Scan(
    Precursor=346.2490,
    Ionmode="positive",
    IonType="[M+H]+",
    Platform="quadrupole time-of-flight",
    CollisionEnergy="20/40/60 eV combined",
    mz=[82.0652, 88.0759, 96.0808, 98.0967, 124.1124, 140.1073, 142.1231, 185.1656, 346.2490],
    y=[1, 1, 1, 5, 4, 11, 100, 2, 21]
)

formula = C20H31N3O2
fragments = 142.1231 C8H16NO+, 140.1073 C8H14NO+, 124.1124 C8H14N+, 98.0967 C6H12N+
smiles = CC(NCC1CCN(CCO)CC1)C(=O)N1CCc2ccccc2C1
